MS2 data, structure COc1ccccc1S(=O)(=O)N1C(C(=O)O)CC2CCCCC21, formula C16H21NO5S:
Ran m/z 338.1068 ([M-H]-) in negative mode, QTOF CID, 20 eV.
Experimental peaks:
107.0504|6.0 "C7H7O-", 156.9962|7.2 "C6H5O3S-", 171.0118|100.0 "C7H7O3S-", 320.0688|5.5, 338.1075|55.7 "C16H20NO5S-"
